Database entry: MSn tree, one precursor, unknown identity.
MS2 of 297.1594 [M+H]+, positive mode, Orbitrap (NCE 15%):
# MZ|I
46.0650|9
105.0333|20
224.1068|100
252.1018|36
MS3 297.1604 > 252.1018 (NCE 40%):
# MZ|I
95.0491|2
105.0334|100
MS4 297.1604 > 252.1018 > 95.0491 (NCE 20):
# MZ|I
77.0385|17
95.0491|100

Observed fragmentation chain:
C18H21N2O2+ -(C2H7N)-> C16H14NO2+
{"formula": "C18H20N2O2", "smiles": "c1ccc(CC(NC(=O)c2ccccc2)C(=O)NCC)cc1"}
